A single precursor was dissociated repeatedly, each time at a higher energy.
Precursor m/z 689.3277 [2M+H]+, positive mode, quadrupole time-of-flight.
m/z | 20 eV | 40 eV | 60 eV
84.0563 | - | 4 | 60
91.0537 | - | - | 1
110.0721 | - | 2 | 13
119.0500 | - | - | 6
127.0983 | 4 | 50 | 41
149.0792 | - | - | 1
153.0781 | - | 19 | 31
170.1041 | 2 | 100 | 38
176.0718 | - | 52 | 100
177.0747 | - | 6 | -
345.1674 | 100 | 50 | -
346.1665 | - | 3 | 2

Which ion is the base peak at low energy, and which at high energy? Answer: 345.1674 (C16H21N6O3+) and 176.0718 (C10H10NO2+), respectively.
- Assign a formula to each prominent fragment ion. 345.1674 C16H21N6O3+; 176.0718 C10H10NO2+; 170.1041 C6H12N5O+; 153.0781 C6H9N4O+; 127.0983 C5H11N4+; 110.0721 C5H8N3+; 84.0563 C3H6N3+
- Assigned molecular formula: C16H20N6O3
- Structure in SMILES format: CC(NC(=O)NC(C)c1nncn1C)c1ccc2c(c1)NC(=O)CO2
